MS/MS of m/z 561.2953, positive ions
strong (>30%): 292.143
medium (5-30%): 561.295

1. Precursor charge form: [2M+Na]+
2. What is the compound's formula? C16H19N3O
3. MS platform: Bruker timsTOF Pro 2
4. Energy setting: 20 eV
5. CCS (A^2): 242.4
